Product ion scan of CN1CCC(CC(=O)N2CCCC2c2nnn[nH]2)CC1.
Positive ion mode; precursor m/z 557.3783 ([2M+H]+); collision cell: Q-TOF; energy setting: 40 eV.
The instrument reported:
279.1923:1.00 <C13H23N6O+>
96.0811:0.13 <C6H10N+>
140.1085:0.09 <C8H14NO+>
194.1292:0.03
251.1878:0.02
Collision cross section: 275.4
